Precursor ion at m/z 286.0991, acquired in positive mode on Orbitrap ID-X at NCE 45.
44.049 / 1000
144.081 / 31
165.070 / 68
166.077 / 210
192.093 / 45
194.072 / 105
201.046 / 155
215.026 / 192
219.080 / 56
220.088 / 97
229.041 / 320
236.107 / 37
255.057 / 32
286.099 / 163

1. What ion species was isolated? [M+H]+
2. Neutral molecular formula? C17H16ClNO
3. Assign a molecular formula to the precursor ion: C17H17ClNO+
4. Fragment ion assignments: 229.041 C14H10ClO+; 219.080 C16H11O+; 215.026 C13H8ClO+; 201.046 C13H10Cl+; 194.072 C11H13ClN+; 166.077 C13H10+; 165.070 C13H9+; 44.049 C2H6N+
5. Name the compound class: Benzoxepines / Dibenzoxepines
6. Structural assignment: CN1CC2c3ccccc3Oc3ccc(Cl)cc3C2C1
7. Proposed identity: Asenapine
